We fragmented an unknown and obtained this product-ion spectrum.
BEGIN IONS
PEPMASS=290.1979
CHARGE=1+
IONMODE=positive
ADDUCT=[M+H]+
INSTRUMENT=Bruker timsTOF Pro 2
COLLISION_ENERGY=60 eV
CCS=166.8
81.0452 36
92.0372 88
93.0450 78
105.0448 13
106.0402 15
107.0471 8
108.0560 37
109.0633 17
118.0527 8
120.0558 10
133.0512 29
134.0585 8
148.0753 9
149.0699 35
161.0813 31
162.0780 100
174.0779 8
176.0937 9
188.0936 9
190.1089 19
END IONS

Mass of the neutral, [M+H]+ basis: 290.1979 - 1.0073 = 289.1906 Da
With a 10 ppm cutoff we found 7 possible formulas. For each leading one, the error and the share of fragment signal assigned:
C15H23N5O +1.3 ppm, 100%
C12H24FN5O2 -2.7 ppm, 46%
C15H31NS2 +2.9 ppm, 0%
C13H28N3O2P -4.5 ppm, 47%
C14H27NO5 +5.9 ppm, 5%
Discriminating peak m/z 161.0813: C15H23N5O explains as C8H9N4+; C13H28N3O2P has no candidate.
The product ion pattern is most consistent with C15H23N5O (mass error +1.3 ppm, RDBE 7).
Annotated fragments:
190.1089 C9H12N5+, loss of C6H12O
162.0780 C7H8N5+, loss of C8H16O
161.0813 C8H9N4+, loss of C7H15NO
133.0512 C6H5N4+, loss of C9H19NO
108.0560 C5H6N3+, loss of C10H18N2O
93.0450 C5H5N2+, loss of C10H19N3O
92.0372 C5H4N2+, loss of C10H20N3O
The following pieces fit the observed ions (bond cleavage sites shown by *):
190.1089 *N(*)c1nnc(-c2ccc[nH]2)n1C(C)C
133.0512 *c1nnc(-c2ccc[nH]2)n1*
108.0560 *c1nnc(*)n1C(C)C
Conclusion: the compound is [nH]1cccc1-c1nnc(N2CCCOC(C)C2)n1C(C)C, formula C15H23N5O.
